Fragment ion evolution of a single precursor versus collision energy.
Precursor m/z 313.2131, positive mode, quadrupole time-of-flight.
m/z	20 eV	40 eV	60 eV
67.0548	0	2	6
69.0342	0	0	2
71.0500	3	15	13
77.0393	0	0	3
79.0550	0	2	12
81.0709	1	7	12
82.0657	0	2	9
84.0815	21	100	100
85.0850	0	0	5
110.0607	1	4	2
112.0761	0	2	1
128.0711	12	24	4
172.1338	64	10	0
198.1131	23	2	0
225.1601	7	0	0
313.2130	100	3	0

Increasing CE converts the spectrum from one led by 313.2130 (C16H29N2O4+) to one led by 84.0815 (C5H10N+).
ADDUCT	[M+H]+
FRAGMENTS	198.1131 C10H16NO3+, 172.1338 C9H18NO2+, 128.0711 C6H10NO2+, 84.0815 C5H10N+, 81.0709 C6H9+, 79.0550 C6H7+, 71.0500 C4H7O+
FORMULA	C16H28N2O4
SMILES	O=C(NC1CCCOCC1)N1CCC(OC2CCOC2)CC1
